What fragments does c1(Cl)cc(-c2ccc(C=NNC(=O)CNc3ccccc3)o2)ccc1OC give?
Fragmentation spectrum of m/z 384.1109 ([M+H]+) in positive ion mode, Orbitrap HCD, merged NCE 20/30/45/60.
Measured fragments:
strong (>30%): 251.0581 [C12H12ClN2O2+] 106.0647 [C7H8N+] 235.0395
medium (5-30%): 384.1108 [C20H19ClN3O3+] 263.0582 [C13H12ClN2O2+] 220.0161 [C11H7ClNO2+] 228.0767 256.1081 [C14H14N3O2+] 179.0256 [C10H8ClO+] 169.0048
weak (<5%): 291.0533 [C14H12ClN2O3+] 248.0471
